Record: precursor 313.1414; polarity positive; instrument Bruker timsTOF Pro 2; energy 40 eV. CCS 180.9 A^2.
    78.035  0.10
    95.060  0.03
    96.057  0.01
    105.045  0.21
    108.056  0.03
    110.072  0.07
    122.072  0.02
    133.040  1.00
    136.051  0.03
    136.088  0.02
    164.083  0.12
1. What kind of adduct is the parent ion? [M+H]+
2. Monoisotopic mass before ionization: 312.1335
3. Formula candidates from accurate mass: C17H19F3O2 (+1.3 ppm), C15H16N6O2 (+2.1 ppm), C7H17F5N6O2 (+2.6 ppm), C13H26Cl2N2O2 (-9.6 ppm); 43 CHNOPSFCl formulas within 10 ppm
4. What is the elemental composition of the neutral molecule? C15H16N6O2
5. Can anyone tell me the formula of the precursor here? C15H17N6O2+
6. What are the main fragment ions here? 164.083 C8H10N3O+, 133.040 C7H5N2O+, 110.072 C5H8N3+, 105.045 C6H5N2+, 78.035 C5H4N+
7. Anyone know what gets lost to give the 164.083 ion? C7H7N3O
8. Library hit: 4-cyano-1-methyl-N-[1-(1-methyl-1H-pyrazol-4-yl)-2-oxopyrrolidin-3-yl]-1H-pyrrole-2-carboxamide
9. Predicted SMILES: Cn1cc(N2CCC(NC(=O)c3cc(C#N)cn3C)C2=O)cn1
